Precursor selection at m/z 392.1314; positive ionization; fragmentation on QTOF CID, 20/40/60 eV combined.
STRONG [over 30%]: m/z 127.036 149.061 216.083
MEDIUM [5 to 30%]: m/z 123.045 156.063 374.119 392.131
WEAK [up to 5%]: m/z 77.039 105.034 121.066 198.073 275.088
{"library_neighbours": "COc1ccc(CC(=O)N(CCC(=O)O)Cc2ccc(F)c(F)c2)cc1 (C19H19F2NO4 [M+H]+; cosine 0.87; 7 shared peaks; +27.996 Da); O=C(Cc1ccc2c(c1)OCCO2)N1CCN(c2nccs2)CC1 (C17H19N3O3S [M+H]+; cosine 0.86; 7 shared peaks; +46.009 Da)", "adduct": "[M+H]+", "neutral_mass": "391.1231", "formula": "C20H19F2NO5", "neutral_losses": "H2O (water) to 374.119", "smiles": "O=C(O)CCN(Cc1cccc(F)c1F)C(=O)Cc1ccc2c(c1)OCCO2"}
